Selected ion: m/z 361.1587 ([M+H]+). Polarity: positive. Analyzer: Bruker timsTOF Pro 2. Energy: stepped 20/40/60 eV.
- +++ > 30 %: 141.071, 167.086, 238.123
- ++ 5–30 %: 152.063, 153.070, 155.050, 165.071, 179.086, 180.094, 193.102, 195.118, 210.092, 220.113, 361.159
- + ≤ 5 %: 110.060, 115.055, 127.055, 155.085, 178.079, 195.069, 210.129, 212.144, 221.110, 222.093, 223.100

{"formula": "C19H24N2O3S", "name": "N-(2-methanesulfonylethyl)-4-(naphthalen-1-yl)piperidine-1-carboxamide", "smiles": "CS(=O)(=O)CCNC(=O)N1CCC(c2cccc3ccccc23)CC1"}
